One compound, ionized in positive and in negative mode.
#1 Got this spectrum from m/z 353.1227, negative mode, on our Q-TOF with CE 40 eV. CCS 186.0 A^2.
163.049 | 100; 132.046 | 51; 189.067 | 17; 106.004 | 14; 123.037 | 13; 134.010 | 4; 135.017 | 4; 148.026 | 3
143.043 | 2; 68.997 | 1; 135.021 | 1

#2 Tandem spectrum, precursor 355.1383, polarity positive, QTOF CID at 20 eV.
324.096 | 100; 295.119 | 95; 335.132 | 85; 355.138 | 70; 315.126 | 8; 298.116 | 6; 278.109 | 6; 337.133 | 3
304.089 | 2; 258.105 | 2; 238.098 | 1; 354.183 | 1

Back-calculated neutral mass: 354.1300 from 353.1227 as [M-H]-; 354.1310 from 355.1383 as [M+H]+.
What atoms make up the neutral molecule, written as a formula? C16H17F3N4O2. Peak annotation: from the [M-H]- precursor, 189.067 C10H9N2O2-, 163.049 C6H6F3N2-, 134.010 C4HF3N2-, 132.046 C8H6NO-, 123.037 C6H4FN2-. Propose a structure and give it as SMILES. CCn1cc(C(=O)Nc2cc(C(=O)NC)ccc2C)c(C(F)(F)F)n1.
